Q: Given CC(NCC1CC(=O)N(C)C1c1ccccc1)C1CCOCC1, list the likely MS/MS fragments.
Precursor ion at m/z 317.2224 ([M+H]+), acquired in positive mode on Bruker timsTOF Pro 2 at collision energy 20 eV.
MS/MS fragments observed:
<pre>
91.054 2 <C7H7+>
95.086 7 <C7H11+>
111.081 5 <C7H11O+>
113.096 21 <C7H13O+>
142.123 10 <C8H16NO+>
174.092 8 <C11H12NO+>
176.108 12 <C11H14NO+>
205.135 24 <C12H17N2O+>
286.181 23 <C18H24NO2+>
317.223 100 <C19H29N2O2+>
</pre>
